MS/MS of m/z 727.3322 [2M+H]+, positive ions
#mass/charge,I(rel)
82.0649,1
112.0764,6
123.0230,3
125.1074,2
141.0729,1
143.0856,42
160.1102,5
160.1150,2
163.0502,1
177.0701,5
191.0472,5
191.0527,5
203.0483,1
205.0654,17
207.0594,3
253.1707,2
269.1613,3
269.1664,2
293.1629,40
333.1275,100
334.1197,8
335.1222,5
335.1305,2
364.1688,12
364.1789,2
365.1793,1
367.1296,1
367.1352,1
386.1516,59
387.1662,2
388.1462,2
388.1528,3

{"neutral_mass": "363.1617", "formula": "C18H25N3O3S", "groups": "amide, sulfonamide, benzene ring, piperidine", "smiles": "CNS(=O)(=O)N1CCC(C(=O)N2CC3CCC2c2ccccc23)CC1", "instrument": "Bruker timsTOF Pro 2", "collision_energy": "60 eV", "ccs": "266.3"}
